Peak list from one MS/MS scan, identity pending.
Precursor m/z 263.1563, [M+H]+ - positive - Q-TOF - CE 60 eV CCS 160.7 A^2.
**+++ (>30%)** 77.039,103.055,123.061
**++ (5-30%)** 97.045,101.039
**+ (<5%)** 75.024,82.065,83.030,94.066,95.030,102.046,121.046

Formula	C15H19FN2O
Smiles	Cc1cc(CN2CCCC23CCNC3=O)ccc1F
